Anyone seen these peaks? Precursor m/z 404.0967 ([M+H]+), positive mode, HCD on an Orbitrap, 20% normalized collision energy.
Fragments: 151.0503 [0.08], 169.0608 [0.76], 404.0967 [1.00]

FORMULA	C19H22BrN3O2
FRAGMENTS	151.0503 C7H7N2O2+
SMILES	c1cc(C(=O)N2CCC(C)(c3ccc(Br)cc3)CC2)nn(CC)c1=O
NAME	6-[4-(4-bromophenyl)-4-methylpiperidine-1-carbonyl]-2-ethyl-2,3-dihydropyridazin-3-one
